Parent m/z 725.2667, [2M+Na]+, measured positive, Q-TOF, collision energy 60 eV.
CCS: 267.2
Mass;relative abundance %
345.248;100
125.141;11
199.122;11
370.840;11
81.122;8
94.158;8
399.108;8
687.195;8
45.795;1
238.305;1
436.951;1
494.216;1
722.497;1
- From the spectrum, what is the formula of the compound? C17H19F2N3O3
- Precursor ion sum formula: C34H38F4N6NaO6+
- Please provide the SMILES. CCn1cc(OC2COCC2NC(=O)Cc2cc(F)ccc2F)cn1
